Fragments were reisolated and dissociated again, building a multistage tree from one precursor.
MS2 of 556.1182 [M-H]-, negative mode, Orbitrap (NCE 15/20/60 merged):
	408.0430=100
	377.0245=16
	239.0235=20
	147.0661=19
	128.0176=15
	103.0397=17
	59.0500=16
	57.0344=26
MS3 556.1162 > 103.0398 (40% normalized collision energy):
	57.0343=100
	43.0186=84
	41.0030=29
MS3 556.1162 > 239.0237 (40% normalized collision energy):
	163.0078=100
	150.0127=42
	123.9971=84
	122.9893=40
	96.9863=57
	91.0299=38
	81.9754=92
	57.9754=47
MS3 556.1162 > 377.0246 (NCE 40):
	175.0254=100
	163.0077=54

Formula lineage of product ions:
C21H26N5O9S2- -(C17H19N5O6S2)-> C4H7O3-
Molecular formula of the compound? C21H27N5O9S2
Identify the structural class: Organoheterocyclic compounds > Lactams > Beta lactams
Any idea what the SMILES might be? COCC1=C(C(=O)OC(C)OC(=O)OC(C)C)N2C(=O)C(NC(=O)C(=NOC)c3csc(N)n3)C2SC1
Name: cefpodoxime proxetil
